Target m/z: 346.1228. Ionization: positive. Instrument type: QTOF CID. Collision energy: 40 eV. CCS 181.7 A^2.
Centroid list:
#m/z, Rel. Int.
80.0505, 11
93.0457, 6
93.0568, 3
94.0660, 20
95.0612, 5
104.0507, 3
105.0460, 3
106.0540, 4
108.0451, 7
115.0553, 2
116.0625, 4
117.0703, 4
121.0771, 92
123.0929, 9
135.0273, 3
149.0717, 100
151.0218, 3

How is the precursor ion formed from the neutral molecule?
[M+H]+
Elemental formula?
C17H19N3O3S
Molecular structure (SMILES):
Cn1cc(C(=O)NCC2CS(=O)(=O)c3ccccc32)c(C2CC2)n1
Common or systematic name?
3-cyclopropyl-N-[(1,1-dioxo-2,3-dihydro-1lambda6-benzothiophen-3-yl)methyl]-1-methyl-1H-pyrazole-4-carboxamide
